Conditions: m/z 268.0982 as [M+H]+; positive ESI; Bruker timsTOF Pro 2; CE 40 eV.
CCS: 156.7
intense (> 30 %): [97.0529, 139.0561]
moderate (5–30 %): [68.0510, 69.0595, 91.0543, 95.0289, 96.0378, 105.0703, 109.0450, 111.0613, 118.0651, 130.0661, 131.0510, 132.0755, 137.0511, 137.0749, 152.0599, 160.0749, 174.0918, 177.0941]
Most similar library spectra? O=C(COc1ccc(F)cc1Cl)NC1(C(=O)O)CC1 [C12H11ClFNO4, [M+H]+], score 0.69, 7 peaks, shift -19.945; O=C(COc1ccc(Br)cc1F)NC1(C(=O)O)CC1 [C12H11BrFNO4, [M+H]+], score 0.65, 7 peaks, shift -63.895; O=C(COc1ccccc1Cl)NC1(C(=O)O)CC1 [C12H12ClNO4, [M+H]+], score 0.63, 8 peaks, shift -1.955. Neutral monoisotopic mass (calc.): 267.0907. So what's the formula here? C13H14FNO4. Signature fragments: 109.0450 = fluorobenzyl. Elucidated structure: Cc1ccc(F)c(OCC(=O)NC2(C(=O)O)CC2)c1.
